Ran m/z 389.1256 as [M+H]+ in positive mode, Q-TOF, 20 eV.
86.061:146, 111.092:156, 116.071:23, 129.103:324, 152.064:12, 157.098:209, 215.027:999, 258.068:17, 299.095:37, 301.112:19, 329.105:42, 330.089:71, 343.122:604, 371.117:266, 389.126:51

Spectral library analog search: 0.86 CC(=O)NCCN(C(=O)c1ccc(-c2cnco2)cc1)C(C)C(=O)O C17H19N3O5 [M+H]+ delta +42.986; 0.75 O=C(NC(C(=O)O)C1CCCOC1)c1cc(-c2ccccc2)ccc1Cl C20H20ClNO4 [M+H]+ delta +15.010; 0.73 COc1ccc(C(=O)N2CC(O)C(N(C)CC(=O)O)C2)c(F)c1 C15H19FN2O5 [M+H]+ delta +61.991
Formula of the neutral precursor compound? C20H21ClN2O4
What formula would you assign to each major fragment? 371.117 C20H20ClN2O3+, 343.122 C19H20ClN2O2+, 330.089 C18H17ClNO3+, 215.027 C13H8ClO+, 157.098 C7H13N2O2+, 129.103 C6H13N2O+, 111.092 C6H11N2+, 86.061 C4H8NO+
2D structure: CC(=O)NCCN(C(=O)c1cc(-c2ccccc2)ccc1Cl)C(C)C(=O)O
